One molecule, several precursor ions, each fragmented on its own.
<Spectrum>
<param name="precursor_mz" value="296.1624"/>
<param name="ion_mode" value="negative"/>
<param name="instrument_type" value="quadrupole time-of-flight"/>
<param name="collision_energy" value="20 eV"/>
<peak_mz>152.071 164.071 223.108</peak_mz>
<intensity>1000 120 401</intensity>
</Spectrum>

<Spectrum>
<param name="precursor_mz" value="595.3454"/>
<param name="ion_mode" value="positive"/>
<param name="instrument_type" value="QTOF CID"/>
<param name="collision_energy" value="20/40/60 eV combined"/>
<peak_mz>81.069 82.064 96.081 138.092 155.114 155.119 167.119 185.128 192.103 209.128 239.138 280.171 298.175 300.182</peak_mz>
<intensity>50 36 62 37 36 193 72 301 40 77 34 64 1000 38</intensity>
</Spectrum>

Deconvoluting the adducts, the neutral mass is 297.1697 from 296.1624 as [M-H]-; 297.1691 from 595.3454 as [2M+H]+.
Formula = C14H23N3O4
Fragments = from the [2M+H]+ precursor, 298.175 C14H24N3O4+; 209.128 C11H17N2O2+; 185.128 C9H17N2O2+; 167.119 C9H15N2O+; 155.119 C8H15N2O+
Smiles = CNC(=O)CC1(O)CCCN(C(=O)C2CN(C(C)=O)C2)C1
